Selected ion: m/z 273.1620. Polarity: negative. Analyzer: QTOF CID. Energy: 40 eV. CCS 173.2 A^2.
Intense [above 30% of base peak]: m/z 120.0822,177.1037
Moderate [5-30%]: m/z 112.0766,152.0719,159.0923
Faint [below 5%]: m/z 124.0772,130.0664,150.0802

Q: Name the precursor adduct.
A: [M-H]-
Q: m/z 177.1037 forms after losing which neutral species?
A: C6H8O
Q: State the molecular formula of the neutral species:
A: C16H22N2O2
Q: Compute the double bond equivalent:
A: 7
Q: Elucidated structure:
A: CCc1ccccc1NC(=O)CNC(=O)C1CCCC1
